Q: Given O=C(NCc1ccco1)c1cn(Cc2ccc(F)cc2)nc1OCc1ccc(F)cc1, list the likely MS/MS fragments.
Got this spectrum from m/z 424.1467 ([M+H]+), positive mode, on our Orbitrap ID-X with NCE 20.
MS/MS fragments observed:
#m/z;интенсивность;отнесение
81.0333;100;C5H5O+
109.0447;56;C7H6F+
189.0711;12;
219.0566;37;C11H8FN2O2+
301.1151;13;C17H15F2N2O+
327.0943;2;C18H13F2N2O2+
345.1044;10;
424.1473;2;C23H20F2N3O3+
